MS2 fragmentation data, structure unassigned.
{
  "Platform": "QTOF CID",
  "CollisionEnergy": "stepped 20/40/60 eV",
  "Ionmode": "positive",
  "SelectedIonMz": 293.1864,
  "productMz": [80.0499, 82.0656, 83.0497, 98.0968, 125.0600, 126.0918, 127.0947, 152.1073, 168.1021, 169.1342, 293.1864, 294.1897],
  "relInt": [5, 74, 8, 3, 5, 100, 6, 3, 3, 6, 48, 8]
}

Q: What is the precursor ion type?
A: [M+H]+
Q: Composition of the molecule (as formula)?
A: C16H24N2O3
Q: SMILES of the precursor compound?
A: COc1cccc(OCCNC(=O)CC2CCNCC2)c1
Q: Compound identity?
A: N-[2-(3-methoxyphenoxy)ethyl]-2-(piperidin-4-yl)acetamide
